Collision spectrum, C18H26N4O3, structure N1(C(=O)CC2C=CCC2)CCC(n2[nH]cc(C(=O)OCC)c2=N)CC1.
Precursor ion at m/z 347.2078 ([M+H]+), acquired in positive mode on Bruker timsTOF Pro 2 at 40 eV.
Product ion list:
dominant: m/z 84.082 [C5H10N+],110.036 [C4H4N3O+],156.077 [C6H10N3O2+]
intermediate: m/z 110.061 [C6H8NO+],128.046 [C4H6N3O2+],192.139 [C12H18NO+],239.151 [C11H19N4O2+],301.166 [C16H21N4O2+]
CCS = 183.6
